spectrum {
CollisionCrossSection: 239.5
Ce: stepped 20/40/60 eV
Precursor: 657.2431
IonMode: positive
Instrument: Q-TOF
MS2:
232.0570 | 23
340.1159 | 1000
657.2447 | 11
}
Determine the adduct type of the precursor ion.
[2M+Na]+
Which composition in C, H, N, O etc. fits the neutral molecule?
C17H19NO5
Annotation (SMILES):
COc1cc(C(=O)NC(C)c2ccc(C)o2)cc2c1OCCO2
